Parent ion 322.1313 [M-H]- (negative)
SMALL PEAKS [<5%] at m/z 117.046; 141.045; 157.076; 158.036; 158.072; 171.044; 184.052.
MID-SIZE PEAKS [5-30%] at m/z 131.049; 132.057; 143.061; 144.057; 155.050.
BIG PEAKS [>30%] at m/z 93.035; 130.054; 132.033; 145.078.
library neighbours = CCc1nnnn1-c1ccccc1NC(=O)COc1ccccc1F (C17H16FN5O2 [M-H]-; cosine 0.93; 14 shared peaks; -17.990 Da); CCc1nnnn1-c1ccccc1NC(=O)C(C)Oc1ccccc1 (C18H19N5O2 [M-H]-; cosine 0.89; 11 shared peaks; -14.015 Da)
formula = C17H17N5O2
precursor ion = C17H16N5O2-
groups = amide, benzene ring
smiles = CCc1nnnn1-c1ccccc1NC(=O)COc1ccccc1
instrument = Bruker timsTOF Pro 2
collision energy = 60 eV
ccs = 175.1
